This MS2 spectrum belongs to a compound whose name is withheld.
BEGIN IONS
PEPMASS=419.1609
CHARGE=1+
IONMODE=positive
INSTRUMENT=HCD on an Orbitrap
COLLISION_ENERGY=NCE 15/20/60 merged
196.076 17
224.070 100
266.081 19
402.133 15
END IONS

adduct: [M+NH4]+
formula: C24H19NO5
name: Oxyphenisatin acetate
smiles: CC(=O)Oc1ccc(C2(c3ccc(OC(C)=O)cc3)C(=O)Nc3ccccc32)cc1
